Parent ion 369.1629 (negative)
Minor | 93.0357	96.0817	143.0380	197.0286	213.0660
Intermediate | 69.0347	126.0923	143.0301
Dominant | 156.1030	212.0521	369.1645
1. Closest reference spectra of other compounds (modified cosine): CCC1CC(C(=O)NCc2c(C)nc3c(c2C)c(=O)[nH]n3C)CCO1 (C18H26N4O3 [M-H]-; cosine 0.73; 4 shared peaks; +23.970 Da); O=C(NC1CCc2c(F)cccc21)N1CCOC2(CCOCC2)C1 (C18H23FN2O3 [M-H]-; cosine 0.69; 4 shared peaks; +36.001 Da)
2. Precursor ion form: [M-H]-
3. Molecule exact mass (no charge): 370.1704
4. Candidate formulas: C18H24F2N2O4 (-0.6 ppm), C20H28ClFO3 (-2.5 ppm), C18H28Cl2N4 (+2.9 ppm), C17H32Cl2O4 (+6.5 ppm); 72 CHNOPSFCl formulas within 10 ppm
5. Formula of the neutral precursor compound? C18H24F2N2O4
6. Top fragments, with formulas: 156.1030 C8H14NO2-, 126.0923 C7H12NO-, 96.0817 C6H10N-, 69.0347 C4H5O-
7. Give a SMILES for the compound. CC(NC(=O)N1CCOC2(CCOCC2)C1)c1ccc(OC(F)F)cc1
8. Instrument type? Bruker timsTOF Pro 2
9. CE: stepped 20/40/60 eV
10. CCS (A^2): 189.1
